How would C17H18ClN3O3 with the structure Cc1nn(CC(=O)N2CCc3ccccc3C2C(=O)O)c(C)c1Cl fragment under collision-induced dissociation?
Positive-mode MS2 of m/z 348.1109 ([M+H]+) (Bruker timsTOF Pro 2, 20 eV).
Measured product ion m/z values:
132.0816:41 143.0379:33 171.0326:5 274.1105:5 302.1058:100 348.1116:70
CCS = 181.2
